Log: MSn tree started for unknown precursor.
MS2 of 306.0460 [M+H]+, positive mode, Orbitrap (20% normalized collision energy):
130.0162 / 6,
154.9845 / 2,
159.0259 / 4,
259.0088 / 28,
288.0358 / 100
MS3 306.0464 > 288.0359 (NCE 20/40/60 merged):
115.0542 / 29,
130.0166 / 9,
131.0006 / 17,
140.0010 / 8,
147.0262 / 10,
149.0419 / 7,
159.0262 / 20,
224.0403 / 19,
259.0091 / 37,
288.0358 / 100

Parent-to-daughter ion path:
C14H13ClN3OS+ -(H2O)-> C14H11ClN3S+
Formula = C14H12ClN3OS
Smiles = OC(CNc1ncc(Cl)cn1)c1csc2ccccc12
